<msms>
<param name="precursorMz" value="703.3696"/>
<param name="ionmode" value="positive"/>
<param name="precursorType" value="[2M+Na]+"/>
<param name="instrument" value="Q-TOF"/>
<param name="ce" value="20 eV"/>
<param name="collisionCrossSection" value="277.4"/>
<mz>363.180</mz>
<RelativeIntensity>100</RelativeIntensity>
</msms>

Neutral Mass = 340.1899
Formula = C19H24N4O2
Fragments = 363.180 C19H24N4NaO2+
